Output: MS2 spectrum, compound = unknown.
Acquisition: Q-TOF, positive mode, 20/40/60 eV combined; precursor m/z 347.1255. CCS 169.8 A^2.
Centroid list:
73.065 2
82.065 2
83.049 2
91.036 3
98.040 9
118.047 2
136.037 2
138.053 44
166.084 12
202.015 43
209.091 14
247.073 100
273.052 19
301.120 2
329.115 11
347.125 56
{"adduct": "[M+H]+", "formula": "C12H21F3N2O4S", "smiles": "CC(C)C(O)C(=O)N1CC(C(F)(F)F)C(S(=O)(=O)N(C)C)C1"}
